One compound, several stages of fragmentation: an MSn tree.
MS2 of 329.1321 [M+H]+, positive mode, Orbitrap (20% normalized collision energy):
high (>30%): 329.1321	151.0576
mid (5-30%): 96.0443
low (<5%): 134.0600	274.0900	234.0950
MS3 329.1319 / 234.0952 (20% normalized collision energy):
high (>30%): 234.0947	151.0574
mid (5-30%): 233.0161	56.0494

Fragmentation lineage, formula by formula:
C18H21N2O2S+, minus C5H5NO gives C13H16NOS+
{"formula": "C18H20N2O2S", "smiles": "O=C(N1CC(Oc2cccnc2)C1)C1(c2cccs2)CCCC1"}
